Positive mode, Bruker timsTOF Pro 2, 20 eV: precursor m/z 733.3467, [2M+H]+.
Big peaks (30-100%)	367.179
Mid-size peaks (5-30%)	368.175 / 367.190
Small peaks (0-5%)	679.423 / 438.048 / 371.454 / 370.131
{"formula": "C20H22N4O3"}
